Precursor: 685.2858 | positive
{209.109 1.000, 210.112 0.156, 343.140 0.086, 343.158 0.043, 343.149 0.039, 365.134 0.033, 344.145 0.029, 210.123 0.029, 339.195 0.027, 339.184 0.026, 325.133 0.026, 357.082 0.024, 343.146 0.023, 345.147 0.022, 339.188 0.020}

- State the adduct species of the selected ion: [2M+H]+
- Identify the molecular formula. C19H19FN2O3
- Ion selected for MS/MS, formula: C38H39F2N4O6+
- Elucidated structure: CN(C(=O)Cc1cccc(O)c1)C1CCN(c2ccccc2F)C1=O
- Which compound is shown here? N-[1-(2-fluorophenyl)-2-oxopyrrolidin-3-yl]-2-(3-hydroxyphenyl)-N-methylacetamide
- MS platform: Bruker timsTOF Pro 2
- Collision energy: 40 eV
- Collision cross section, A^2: 237.4
